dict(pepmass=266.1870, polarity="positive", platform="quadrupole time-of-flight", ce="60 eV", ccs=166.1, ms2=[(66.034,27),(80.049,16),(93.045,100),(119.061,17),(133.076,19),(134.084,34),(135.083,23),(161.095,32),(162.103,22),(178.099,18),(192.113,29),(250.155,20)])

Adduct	[M+H]+
Formula	C14H23N3O2
Smiles	COCc1cc(N2CC(CO)C2)nc(C(C)(C)C)n1
